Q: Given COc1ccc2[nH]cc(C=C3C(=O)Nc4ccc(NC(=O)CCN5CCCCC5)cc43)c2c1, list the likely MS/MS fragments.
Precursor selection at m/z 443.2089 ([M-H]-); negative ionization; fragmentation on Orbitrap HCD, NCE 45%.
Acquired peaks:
443.2070:245[C26H27N4O3-] 428.1834:162[C25H24N4O3-] 358.1178:95[C21H16N3O3-] 345.1101:162[C20H15N3O3-] 344.1026:149[C20H14N3O3-] 343.0945:106[C20H13N3O3-] 331.0949:32[C19H13N3O3-] 316.0713:771[C18H10N3O3-] 302.1046:87[C19H14N2O2-] 301.0970:185[C19H13N2O2-] 290.0925:20[C17H12N3O2-] 289.0846:999
